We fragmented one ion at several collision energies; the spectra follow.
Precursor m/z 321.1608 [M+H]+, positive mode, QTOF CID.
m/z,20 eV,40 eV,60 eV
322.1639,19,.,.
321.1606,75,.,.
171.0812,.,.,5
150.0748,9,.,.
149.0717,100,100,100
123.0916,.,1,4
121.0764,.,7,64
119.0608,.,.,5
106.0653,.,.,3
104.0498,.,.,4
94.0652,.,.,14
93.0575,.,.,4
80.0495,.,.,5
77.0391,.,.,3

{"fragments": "149.0717 C8H9N2O+, 121.0764 C7H9N2+, 94.0652 C6H8N+", "formula": "C20H20N2O2", "smiles": "Cc1ccnc(C)c1NC(=O)Cc1coc2cc3c(cc12)CCC3"}
